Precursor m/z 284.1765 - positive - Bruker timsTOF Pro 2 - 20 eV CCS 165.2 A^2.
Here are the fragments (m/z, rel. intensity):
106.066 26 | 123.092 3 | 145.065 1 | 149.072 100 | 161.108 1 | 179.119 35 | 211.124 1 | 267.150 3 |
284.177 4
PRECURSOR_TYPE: [M+H]+
Neutral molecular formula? C17H21N3O
Connectivity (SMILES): c1(C(N)C(C)C(=O)NCCc2ccccn2)ccccc1
Compound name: 3-amino-2-methyl-3-phenyl-N-[2-(pyridin-2-yl)ethyl]propanamide
